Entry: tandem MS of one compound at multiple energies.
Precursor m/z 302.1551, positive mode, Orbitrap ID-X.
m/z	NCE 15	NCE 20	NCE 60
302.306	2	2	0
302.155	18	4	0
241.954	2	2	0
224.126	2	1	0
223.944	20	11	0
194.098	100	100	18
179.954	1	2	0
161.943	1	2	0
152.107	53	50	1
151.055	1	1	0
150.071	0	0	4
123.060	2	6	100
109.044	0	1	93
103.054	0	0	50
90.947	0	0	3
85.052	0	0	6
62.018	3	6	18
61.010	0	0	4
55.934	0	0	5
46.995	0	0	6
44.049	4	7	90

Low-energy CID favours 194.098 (C11H13FNO+), whereas high-energy CID favours 123.060 (C8H8F+).
Note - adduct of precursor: [M+H]+
Composition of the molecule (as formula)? C18H20FNO2
Give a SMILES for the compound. c1cc(OCCNC(=O)CCc2ccccc2F)ccc1C
